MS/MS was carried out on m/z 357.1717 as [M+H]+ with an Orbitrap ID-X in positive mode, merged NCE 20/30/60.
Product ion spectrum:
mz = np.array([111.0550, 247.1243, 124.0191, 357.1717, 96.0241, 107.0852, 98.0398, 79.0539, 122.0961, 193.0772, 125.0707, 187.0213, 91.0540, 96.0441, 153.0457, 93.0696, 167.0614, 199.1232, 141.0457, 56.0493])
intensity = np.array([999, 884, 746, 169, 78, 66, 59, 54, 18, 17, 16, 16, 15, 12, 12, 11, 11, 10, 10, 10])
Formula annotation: C19H21FN4O2. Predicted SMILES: c1(C)cnc(OCC23CCCC2CN(C(=O)c2ccncc2F)C3)nc1. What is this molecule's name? 2-{[2-(3-fluoropyridine-4-carbonyl)-octahydrocyclopenta[c]pyrrol-3a-yl]methoxy}-5-methylpyrimidine.
